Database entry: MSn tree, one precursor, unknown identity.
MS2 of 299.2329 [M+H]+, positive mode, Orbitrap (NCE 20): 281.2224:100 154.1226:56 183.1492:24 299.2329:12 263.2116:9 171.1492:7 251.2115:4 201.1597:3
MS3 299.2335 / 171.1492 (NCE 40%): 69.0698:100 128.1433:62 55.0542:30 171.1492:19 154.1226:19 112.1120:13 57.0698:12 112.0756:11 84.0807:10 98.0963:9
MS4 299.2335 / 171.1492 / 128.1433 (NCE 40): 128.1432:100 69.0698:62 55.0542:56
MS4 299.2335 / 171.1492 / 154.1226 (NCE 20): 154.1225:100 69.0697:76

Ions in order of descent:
C16H31N2O3+, minus C7H12O2 gives C9H19N2O+, minus CHNO gives C8H18N+
C16H31N2O3+, minus C7H12O2 gives C9H19N2O+, minus H3N gives C9H16NO+
Formula	C16H30N2O3
Smiles	CC1(C)CCCN(C(=O)NCCC2(O)CCOCC2)CC1
